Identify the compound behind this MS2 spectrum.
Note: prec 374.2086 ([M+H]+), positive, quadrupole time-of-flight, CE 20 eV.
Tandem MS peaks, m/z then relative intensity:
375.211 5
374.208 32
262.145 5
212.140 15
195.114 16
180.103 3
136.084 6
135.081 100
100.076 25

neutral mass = 373.2002
precursor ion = C20H28N3O4+
fragments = 262.145 C15H20NO3+; 212.140 C10H18N3O2+; 195.114 C10H15N2O2+; 135.081 C9H11O+; 100.076 C5H10NO+
formula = C20H27N3O4
rdbe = 9
groups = amide; methoxy; benzene ring
smiles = COc1cccc(C(C)C(=O)NC2(c3nc(C(C)C)no3)CCOCC2)c1
name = 2-(3-methoxyphenyl)-N-{4-[3-(propan-2-yl)-1,2,4-oxadiazol-5-yl]oxan-4-yl}propanamide
